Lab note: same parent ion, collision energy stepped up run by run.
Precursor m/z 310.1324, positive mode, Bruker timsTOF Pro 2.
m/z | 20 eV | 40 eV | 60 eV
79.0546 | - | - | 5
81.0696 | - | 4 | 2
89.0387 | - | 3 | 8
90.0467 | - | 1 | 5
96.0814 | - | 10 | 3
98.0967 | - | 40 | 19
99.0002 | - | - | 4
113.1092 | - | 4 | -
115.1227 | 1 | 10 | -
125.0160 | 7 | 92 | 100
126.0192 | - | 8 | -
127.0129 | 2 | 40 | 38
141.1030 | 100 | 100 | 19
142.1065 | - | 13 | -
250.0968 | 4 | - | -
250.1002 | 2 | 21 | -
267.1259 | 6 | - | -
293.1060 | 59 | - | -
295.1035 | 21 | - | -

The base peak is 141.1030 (C7H13N2O+) when the collision energy is low and 125.0160 (C7H6Cl+) when it is high.
Adduct	[M+H]+
Formula	C15H20ClN3O2
Smiles	NC(=O)NCC1CCCCN1C(=O)Cc1ccccc1Cl
